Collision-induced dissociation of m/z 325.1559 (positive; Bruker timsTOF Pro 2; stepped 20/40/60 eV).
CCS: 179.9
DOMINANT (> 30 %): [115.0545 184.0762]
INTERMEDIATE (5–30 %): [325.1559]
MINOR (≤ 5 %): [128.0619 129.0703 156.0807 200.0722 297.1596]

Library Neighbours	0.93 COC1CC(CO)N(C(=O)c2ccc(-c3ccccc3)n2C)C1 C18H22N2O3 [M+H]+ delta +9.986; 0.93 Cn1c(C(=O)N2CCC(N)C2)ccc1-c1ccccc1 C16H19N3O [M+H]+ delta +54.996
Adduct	[M+H-NH3]+
Candidate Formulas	C17H28NO4P (-1.2 ppm), C19H23N3O3 (+3.6 ppm), C15H27F3NO2P (+5.9 ppm); 40 CHNOPSFCl formulas within 10 ppm
Formula	C19H23N3O3
Fragments	184.0762 C12H10NO+
Smiles	Cn1c(C(=O)NCC2(C(N)=O)CCOCC2)ccc1-c1ccccc1
